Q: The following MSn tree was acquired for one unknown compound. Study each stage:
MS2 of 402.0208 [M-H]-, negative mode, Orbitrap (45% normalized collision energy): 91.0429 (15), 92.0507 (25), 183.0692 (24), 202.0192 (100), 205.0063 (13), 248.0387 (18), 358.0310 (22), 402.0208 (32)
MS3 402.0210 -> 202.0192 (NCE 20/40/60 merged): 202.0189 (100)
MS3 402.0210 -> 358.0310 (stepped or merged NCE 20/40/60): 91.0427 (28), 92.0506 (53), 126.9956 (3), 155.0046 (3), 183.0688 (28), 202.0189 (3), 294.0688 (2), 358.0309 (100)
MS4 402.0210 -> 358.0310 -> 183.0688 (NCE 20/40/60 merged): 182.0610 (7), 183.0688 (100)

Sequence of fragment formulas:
C19H13ClNO5S- -(C7H6NO4S)-> C12H7ClO-
C19H13ClNO5S- -(CO2)-> C18H13ClNO3S-
Formula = C19H14ClNO5S
Smiles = O=C(O)c1cccc(NS(=O)(=O)c2ccc(Oc3ccccc3Cl)cc2)c1
